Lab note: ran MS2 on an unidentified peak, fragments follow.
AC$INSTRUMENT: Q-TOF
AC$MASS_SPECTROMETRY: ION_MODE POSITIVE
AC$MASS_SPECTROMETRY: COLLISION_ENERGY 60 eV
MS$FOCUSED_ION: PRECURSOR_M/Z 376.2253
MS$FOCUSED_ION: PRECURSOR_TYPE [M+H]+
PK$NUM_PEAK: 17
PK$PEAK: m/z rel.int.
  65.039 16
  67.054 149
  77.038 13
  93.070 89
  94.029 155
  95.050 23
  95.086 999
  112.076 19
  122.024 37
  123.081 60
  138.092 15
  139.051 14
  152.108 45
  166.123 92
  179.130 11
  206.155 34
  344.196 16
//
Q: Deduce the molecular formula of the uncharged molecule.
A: C20H29N3O4
Q: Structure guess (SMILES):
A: COCCC1(C(=O)N2CCC(Oc3ccnc(C(N)=O)c3)CC2)CCCC1
Q: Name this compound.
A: 4-({1-[1-(2-methoxyethyl)cyclopentanecarbonyl]piperidin-4-yl}oxy)pyridine-2-carboxamide
